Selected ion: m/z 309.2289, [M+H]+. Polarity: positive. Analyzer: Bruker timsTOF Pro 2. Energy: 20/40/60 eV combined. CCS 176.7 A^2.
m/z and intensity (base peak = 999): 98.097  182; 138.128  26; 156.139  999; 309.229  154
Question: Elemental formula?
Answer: C16H28N4O2
Question: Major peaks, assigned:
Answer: 156.139 C9H18NO+, 98.097 C6H12N+
Question: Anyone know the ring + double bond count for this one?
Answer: 5
Question: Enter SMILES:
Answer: CCOc1nccnc1N(C)CC1CCN(CC(C)O)CC1
